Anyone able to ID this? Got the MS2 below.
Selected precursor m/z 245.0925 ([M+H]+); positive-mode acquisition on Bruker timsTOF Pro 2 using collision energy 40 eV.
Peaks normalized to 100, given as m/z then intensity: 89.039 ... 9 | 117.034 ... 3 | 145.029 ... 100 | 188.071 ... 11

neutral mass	244.0848
precursor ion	C13H13N2O3+
formula	C13H12N2O3
groups	amide, lactam, benzene ring, piperazine, furan
smiles	O=C1CN(C(=O)c2coc3ccccc23)CCN1
